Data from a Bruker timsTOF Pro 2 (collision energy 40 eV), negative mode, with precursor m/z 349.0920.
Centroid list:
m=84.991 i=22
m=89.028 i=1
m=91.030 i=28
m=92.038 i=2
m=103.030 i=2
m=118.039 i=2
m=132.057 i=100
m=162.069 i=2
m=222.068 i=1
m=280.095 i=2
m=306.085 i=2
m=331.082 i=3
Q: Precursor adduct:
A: [M-H]-
Q: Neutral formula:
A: C16H13F3N4O2
Q: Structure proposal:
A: Cc1nnc2ccc(C(=O)NCc3ccc(OC(F)(F)F)cc3)cn12
